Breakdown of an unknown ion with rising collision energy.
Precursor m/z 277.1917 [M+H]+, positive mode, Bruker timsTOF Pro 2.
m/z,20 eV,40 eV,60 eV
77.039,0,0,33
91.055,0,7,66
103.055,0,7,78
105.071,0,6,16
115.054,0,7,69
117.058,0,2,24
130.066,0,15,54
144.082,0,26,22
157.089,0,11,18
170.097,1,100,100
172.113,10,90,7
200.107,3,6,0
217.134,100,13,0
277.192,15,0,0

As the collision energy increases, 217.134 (C13H17N2O+) gives way to 170.097 (C12H12N+) as the dominant ion.
FRAGMENTS: 217.134 C13H17N2O+, 172.113 C12H14N+, 170.097 C12H12N+, 157.089 C11H11N+, 144.082 C10H10N+, 130.066 C9H8N+, 117.058 C8H7N+, 115.054 C9H7+
FORMULA: C16H24N2O2
SMILES: C(C(OC(C)C)c1ccccc1)N1CCC(C(N)=O)C1
NAME: 1-[2-phenyl-2-(propan-2-yloxy)ethyl]pyrrolidine-3-carboxamide
